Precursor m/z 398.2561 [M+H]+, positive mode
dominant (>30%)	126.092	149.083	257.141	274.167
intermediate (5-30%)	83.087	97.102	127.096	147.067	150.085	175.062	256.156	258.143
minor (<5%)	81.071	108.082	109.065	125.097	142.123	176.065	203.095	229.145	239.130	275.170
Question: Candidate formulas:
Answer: C22H31N5O2 (+2.6 ppm), C19H41ClNO3P (-6.1 ppm), C20H41Cl2NO2 (-6.6 ppm), C16H36ClN5O4 (+8.2 ppm); 36 CHNOPSFCl formulas within 10 ppm
Question: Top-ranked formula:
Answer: C22H31N5O2
Question: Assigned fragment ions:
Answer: 257.141 C14H17N4O+, 149.083 C7H9N4+, 126.092 C7H12NO+
Question: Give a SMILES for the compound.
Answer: Cc1n[nH]c2ncc(NC(=O)C3CCC(NC(=O)CC4CCCCC4)CC3)cc12
Question: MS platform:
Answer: Bruker timsTOF Pro 2
Question: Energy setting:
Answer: 40 eV
Question: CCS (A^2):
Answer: 206.2
